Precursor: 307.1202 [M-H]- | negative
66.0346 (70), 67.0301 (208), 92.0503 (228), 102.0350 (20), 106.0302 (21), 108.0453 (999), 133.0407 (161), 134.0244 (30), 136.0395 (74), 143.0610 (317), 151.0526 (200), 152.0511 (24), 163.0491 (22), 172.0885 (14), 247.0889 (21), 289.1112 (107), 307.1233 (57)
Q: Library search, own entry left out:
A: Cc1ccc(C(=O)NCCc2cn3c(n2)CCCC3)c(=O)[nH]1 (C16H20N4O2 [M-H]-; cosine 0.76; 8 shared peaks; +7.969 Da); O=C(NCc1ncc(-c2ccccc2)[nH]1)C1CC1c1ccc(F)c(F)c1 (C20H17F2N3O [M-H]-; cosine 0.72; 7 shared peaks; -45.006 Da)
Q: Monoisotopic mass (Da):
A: 308.1273
Q: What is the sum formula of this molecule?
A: C17H16N4O2
Q: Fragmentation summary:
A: 151.0526 C7H7N2O2-; 143.0610 C9H7N2-; 108.0453 C6H6NO-; 92.0503 C6H6N-; 67.0301 C3H3N2-
Q: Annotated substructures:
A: amide; benzene ring; pyridine; imidazole
Q: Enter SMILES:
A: Cc1ccc(C(=O)NCc2ccccc2-n2ccnc2)c(=O)[nH]1
Q: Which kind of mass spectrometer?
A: Bruker timsTOF Pro 2
Q: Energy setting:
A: 40 eV
Q: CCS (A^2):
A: 177.5
